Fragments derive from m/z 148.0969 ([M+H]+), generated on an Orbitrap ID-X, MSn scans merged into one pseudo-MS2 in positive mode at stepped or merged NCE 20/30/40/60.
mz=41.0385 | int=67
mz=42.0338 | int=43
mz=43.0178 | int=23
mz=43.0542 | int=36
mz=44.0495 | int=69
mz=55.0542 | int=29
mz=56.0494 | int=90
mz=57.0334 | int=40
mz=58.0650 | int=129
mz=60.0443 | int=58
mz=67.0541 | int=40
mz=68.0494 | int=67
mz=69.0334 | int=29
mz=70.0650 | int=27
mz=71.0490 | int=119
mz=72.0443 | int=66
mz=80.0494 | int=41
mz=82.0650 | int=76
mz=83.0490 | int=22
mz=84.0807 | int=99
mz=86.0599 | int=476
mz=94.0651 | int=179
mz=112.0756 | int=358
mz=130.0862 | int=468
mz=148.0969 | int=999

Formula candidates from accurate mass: C6H13NO3 (+0.5 ppm). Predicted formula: C6H13NO3. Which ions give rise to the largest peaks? 130.0862 C6H12NO2+, 112.0756 C6H10NO+, 94.0651 C6H8N+, 86.0599 C4H8NO+, 84.0807 C5H10N+, 71.0490 C4H7O+, 58.0650 C3H8N+, 56.0494 C3H6N+. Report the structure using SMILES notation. OCC1NCCC(O)C1O. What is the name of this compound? Fagomine.
